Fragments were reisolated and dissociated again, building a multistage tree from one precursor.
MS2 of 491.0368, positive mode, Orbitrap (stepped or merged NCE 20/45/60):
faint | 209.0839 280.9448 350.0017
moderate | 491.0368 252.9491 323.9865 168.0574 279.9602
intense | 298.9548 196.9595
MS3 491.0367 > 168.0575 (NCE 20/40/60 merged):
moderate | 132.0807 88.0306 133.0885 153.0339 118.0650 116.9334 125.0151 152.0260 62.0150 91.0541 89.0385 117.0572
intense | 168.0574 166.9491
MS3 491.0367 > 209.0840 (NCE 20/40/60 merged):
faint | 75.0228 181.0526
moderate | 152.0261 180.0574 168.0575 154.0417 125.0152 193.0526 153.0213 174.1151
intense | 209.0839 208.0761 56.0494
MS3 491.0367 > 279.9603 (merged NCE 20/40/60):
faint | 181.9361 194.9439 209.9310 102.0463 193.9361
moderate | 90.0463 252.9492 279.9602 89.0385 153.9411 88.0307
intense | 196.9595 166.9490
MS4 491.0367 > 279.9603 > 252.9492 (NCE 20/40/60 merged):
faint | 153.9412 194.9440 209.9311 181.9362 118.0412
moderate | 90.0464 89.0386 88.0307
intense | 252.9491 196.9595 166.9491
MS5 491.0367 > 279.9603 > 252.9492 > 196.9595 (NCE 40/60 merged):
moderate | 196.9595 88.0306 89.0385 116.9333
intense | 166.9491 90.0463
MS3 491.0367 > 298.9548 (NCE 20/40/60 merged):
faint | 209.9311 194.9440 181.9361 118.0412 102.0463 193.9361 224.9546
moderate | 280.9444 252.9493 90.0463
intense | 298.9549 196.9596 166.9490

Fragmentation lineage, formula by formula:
C22H21BrClN2O4+ -(C13H10BrNO4)-> C9H11ClN+
C22H21BrClN2O4+ -(C11H7BrO4)-> C11H14ClN2+
C22H21BrClN2O4+ -(C11H14ClNO)-> C11H7BrNO3+ -(CHN)-> C10H6BrO3+ -(C2O2)-> C8H6BrO+
So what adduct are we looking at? [M+H]+
Based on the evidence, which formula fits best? C22H20BrClN2O4
What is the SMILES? COc1cc(Br)cc2cc(C(=O)N3CCN(c4ccc(C)c(Cl)c4)CC3)c(=O)oc12
What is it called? 6-bromo-3-{[4-(3-chloro-4-methylphenyl)piperazin-1-yl]carbonyl}-8-methoxy-2H-chromen-2-one
